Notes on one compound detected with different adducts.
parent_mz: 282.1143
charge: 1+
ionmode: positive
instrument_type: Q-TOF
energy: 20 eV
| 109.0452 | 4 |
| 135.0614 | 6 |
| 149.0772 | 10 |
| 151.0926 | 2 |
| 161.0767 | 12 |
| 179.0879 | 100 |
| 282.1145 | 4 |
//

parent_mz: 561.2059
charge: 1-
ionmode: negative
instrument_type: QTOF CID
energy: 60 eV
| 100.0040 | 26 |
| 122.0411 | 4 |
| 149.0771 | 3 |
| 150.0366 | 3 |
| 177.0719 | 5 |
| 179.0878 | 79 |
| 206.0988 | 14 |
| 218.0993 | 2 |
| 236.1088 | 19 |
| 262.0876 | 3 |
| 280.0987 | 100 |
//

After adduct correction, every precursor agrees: 281.1070 from 282.1143 as [M+H]+; 281.1066 from 561.2059 as [2M-H]-.
Which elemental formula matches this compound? C14H16FNO4. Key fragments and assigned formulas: from the [2M-H]- precursor, 280.0987 C14H15FNO4-; 236.1088 C13H15FNO2-; 206.0988 C12H13FNO-; 179.0878 C11H12FO-; 100.0040 C3H2NO3-. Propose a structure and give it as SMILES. O=C(O)CNC(=O)C1(c2cccc(F)c2)CCOCC1.
